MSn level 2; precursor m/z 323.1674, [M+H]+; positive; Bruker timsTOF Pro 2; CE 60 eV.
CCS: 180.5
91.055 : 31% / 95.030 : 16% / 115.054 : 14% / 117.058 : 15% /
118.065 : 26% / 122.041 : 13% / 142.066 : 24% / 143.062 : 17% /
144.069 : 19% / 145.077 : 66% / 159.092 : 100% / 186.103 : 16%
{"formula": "C19H19FN4", "precursor_ion": "C19H20FN4+", "fragments": "159.092 C10H11N2+; 145.077 C9H9N2+; 118.065 C8H8N+", "groups": "aniline nitrogen, benzene ring, piperazine, pyrimidine, aryl fluoride", "smiles": "Cc1ccc2ncnc(N3CCN(c4ccc(F)cc4)CC3)c2c1"}
